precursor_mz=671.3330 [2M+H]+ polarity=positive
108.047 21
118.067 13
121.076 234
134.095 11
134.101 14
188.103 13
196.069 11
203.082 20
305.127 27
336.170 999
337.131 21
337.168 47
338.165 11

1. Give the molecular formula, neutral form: C20H21N3O2
2. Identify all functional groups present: amide; lactam; benzene ring; pyridine
3. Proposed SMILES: Cc1ccc2c(c1)N(C(=O)C1CC(=O)N(C)C1c1cccnc1)CC2
4. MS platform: Bruker timsTOF Pro 2
5. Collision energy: stepped 20/40/60 eV
6. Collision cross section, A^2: 249.8
